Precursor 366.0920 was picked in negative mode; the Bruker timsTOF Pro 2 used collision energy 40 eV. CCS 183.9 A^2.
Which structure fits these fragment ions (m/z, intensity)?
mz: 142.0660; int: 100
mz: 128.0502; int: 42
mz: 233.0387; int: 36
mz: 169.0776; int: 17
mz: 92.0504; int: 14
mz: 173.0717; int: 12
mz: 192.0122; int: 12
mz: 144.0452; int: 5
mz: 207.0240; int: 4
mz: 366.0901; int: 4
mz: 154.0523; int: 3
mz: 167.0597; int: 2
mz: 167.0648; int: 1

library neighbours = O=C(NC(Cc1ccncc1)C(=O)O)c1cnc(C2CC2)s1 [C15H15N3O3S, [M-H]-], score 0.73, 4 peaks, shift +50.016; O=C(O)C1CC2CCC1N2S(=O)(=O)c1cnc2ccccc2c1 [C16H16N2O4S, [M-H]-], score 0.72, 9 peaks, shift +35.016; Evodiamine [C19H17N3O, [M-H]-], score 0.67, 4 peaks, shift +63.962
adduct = [M-H]-
formula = C19H17N3O3S
fragments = 233.0387 C11H9N2O2S-; 192.0122 C9H6NO2S-; 173.0717 C10H9N2O-; 144.0452 C9H6NO-; 142.0660 C10H8N-; 92.0504 C6H6N-
smiles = O=C1C(NS(=O)(=O)c2cccc3cnccc23)CCN1c1ccccc1
name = N-(2-oxo-1-phenylpyrrolidin-3-yl)isoquinoline-5-sulfonamide
